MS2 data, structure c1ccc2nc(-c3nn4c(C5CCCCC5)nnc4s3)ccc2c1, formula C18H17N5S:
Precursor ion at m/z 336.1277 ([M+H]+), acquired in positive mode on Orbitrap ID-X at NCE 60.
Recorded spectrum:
55.0541 (3, C4H7+), 83.0852 (3, C6H11+), 128.0492 (100, C9H6N+), 129.0444 (3), 143.0600 (3), 146.0598 (93), 155.0602 (2), 169.0633 (5), 170.0711 (3), 172.0214 (74), 227.0388 (22), 336.1279 (10, C18H18N5S+)
